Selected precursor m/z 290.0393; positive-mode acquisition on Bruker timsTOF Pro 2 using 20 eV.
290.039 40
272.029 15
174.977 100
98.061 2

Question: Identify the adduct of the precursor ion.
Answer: [M+H]+
Question: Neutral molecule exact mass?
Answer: 289.0317
Question: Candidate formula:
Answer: C12H10ClF2NO3
Question: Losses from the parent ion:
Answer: H2O (water) to 272.029
Question: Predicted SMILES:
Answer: O=C(O)C1CCN(C(=O)c2cc(F)c(F)cc2Cl)C1
